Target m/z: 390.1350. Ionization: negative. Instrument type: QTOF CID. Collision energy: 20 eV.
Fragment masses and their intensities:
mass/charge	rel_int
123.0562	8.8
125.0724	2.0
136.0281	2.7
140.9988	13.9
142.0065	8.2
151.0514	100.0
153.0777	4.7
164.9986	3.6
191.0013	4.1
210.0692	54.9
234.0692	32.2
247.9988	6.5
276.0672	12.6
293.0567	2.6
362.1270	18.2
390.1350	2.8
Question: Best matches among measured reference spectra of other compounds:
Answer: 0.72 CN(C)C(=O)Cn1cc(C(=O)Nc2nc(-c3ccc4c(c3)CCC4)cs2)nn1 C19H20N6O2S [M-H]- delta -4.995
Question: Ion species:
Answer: [M-H]-
Question: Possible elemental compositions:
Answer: C16H26F5NS2 (-1.0 ppm), C14H30ClNO7S (-2.2 ppm), C18H22ClN5O3 (+3.0 ppm), C12H23F2N3O9 (+5.2 ppm), C15H24Cl2FN7 (-8.1 ppm); 117 CHNOPSFCl formulas within 10 ppm
Question: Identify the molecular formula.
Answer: C18H22ClN5O3
Question: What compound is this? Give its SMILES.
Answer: CN(C)C(=O)Cn1cc(C(=O)Nc2cc(Cl)ccc2OCC2CCC2)nn1
